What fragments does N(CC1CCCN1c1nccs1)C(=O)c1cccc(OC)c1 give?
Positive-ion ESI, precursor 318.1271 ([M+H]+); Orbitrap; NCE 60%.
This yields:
77.0382: 9 [C6H5+];
95.0488: 4 [C6H7O+];
107.0489: 13 [C7H7O+];
113.0165: 45 [C4H5N2S+];
125.0594: 29;
135.0438: 100 [C8H7O2+];
139.0323: 12 [C6H7N2S+];
167.0638: 26 [C8H11N2S+]
